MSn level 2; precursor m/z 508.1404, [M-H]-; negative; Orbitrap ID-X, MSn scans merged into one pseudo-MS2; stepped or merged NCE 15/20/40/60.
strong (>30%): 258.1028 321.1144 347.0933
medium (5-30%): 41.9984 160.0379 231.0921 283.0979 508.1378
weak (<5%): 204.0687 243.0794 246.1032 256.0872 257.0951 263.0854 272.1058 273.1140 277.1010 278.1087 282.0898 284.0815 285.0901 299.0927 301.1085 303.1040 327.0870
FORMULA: C26H19F4N5O2
SMILES: Cc1cnc(-c2ccc(-c3ccc(NC(=O)Nc4cccc(C(F)(F)F)c4)cc3F)c3c2C(=O)NC3)[nH]1
